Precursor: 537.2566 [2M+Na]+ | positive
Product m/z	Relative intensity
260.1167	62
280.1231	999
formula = C12H17F2N3O
instrument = Bruker timsTOF Pro 2
collision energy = 40 eV
ccs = 224.6
